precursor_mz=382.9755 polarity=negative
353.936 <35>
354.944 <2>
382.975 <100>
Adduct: [M-H]-
Formula: C15H13ClN2O2S3
Fragments: 353.936 C13H7ClN2O2S3-
Groups: aniline nitrogen, sulfonamide, thioether, benzene ring, thiazole, aryl chloride
Smiles: CCSc1nc2ccc(NS(=O)(=O)c3ccccc3Cl)cc2s1
Name: 2-CHLORO-N-[2-(ETHYLSULFANYL)-1,3-BENZOTHIAZOL-6-YL]BENZENE-1-SULFONAMIDE
Instrument: Orbitrap ID-X
Collision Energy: NCE 20%
